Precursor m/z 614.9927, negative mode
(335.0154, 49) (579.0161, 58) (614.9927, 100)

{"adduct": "[M+Cl]-", "formula": "C23H18Cl2F4N2O5S", "fragments": "579.0161 C23H17Cl2F4N2O5S-", "neutral_losses": "ClH (hydrogen chloride) to 579.0161", "smiles": "CS(=O)(=O)CC(=O)N1CC2(C1)OCc1cc(C3=NOC(c4cc(Cl)c(F)c(Cl)c4)(C(F)(F)F)C3)ccc12", "name": "Sarolaner", "instrument": "Orbitrap ID-X", "collision_energy": "NCE 15"}
